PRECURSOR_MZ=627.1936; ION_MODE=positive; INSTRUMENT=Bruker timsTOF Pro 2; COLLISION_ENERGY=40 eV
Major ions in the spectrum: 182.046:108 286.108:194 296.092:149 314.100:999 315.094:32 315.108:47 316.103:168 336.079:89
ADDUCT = [2M+H]+
FORMULA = C15H14F3NO3
FRAGMENTS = 314.100 C15H15F3NO3+
